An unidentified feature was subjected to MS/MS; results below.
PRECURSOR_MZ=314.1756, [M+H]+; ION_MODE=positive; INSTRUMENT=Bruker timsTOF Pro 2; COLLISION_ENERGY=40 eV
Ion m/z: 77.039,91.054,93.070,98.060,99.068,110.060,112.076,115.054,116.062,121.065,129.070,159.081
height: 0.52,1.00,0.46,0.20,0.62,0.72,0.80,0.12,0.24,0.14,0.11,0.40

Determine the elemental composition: C19H23NO3. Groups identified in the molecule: amide, benzene ring, alkyne. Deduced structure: C#CCOc1ccc(CCNC(=O)C2CC23CCOCC3)cc1.
